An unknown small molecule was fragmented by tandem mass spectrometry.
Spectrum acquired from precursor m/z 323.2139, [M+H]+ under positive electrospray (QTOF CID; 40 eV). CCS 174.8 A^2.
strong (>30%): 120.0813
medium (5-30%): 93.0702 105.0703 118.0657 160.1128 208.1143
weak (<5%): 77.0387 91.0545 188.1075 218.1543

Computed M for [M+H]+: 323.2139 - 1.0073 = 322.2066
formula_candidates=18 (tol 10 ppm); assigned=C18H27FN2O2; error=+3.0 ppm; rdbe=6
My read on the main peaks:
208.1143 C12H15FNO+, loss of C6H13NO
120.0813 C8H10N+, loss of C10H18FNO2
118.0657 C5H9FNO+, loss of C13H19NO
105.0703 C8H9+, loss of C10H19FN2O2
93.0702 C7H9+, loss of C11H19FN2O2
Interpreted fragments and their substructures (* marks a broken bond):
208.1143 *Cc1ccccc1CNC(=O)C(C)(C)F
120.0813 *Cc1ccccc1CN*
118.0657 *CNC(=O)C(C)(C)F
105.0703 *Cc1ccccc1C*
Top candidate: N-({2-[(2,6-dimethylmorpholin-4-yl)methyl]phenyl}methyl)-2-fluoro-2-methylpropanamide, C18H27FN2O2, SMILES CC1CN(Cc2ccccc2CNC(=O)C(C)(C)F)CC(C)O1
The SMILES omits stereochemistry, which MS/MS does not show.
